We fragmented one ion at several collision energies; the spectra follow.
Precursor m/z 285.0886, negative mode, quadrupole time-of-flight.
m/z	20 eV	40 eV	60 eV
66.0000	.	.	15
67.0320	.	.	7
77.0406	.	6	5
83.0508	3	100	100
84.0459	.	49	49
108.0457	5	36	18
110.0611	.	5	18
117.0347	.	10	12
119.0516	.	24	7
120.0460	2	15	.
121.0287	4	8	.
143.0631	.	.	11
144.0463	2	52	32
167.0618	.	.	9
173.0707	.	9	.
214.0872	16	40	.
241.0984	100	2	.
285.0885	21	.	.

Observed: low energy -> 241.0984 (C14H13N2O2-) base peak; high energy -> 83.0508 (C5H7O-) base peak.
adduct	[M-H]-
fragments	241.0984 C14H13N2O2-, 144.0463 C9H6NO-, 143.0631 C9H7N2-, 110.0611 C6H8NO-, 108.0457 C6H6NO-, 84.0459 C4H6NO-, 83.0508 C5H7O-, 66.0000 C3NO-
formula	C15H14N2O4
smiles	C1CC1(C(=O)O)C(=O)NCc1coc(-c2ccccc2)n1
